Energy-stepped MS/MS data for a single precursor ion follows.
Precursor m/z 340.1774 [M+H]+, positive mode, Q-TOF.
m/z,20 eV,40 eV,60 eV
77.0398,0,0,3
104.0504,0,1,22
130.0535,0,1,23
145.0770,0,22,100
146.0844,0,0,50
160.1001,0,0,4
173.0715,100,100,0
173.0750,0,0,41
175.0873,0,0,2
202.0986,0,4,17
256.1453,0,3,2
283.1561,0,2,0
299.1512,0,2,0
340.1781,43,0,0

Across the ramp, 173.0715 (C10H9N2O+) is the base peak at the low end and 145.0770 (C9H9N2+) at the high end.
{"fragments": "202.0986 C11H12N3O+, 173.0715 C10H9N2O+, 146.0844 C9H10N2+, 145.0770 C9H9N2+, 130.0535 C8H6N2+", "formula": "C18H21N5O2", "smiles": "Cc1noc(C2CCN(C(=O)c3ccc4c(c3)nc(C)n4C)CC2)n1"}
